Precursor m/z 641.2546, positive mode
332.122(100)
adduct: [2M+Na]+
neutral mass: 309.1325
formula: C14H19N3O5
precursor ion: C28H38N6NaO10+
instrument: Bruker timsTOF Pro 2
collision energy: 20 eV
ccs: 243.9
